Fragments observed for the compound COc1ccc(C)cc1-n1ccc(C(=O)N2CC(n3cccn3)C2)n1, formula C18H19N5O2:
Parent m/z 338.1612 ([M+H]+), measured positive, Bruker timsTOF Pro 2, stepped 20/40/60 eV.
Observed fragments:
338.162,335  270.124,28  215.083,999  200.059,223  172.064,83  157.040,58  156.068,31  155.061,37  143.061,115  129.045,43  125.072,66  117.058,51
